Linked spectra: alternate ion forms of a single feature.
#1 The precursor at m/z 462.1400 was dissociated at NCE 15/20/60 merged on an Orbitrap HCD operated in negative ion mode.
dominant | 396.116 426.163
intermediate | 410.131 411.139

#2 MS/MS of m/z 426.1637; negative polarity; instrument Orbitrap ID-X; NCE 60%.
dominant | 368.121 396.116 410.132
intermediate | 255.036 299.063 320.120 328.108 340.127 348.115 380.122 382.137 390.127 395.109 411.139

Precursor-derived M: 427.1706 from 462.1400 as [M+Cl]-, 427.1710 from 426.1637 as [M-H]-.
Formula: C23H23F2N3O3
Fragments: from the [M+Cl]- precursor, 426.163 C23H22F2N3O3-; 411.139 C22H19F2N3O3-; 410.131 C22H18F2N3O3-; 396.116 C21H16F2N3O3-
Name: N-(3,4-DIFLUOROPHENYL)-6,7-DIMETHOXY-2-(PIPERIDINE-1-CARBONYL)QUINOLIN-4-AMINE
Smiles: c12cc(OC)c(OC)cc1c(Nc1ccc(F)c(F)c1)cc(C(=O)N1CCCCC1)n2
